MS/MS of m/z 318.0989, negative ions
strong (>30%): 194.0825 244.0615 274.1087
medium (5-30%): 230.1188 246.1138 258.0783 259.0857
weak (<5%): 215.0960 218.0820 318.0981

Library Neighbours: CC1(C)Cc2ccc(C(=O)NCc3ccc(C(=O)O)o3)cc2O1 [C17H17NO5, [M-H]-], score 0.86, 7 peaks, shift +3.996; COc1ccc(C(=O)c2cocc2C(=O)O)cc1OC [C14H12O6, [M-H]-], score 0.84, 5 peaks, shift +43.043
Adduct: [M-H]-
Formula: C16H17NO6
Fragments: 274.1087 C15H16NO4-; 244.0615 C13H10NO4-; 194.0825 C10H12NO3-
Smiles: COc1cc(C(=O)NCc2ccc(C(=O)O)o2)cc(OC)c1C
Instrument: Bruker timsTOF Pro 2
Collision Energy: 20 eV
Ccs: 180.5
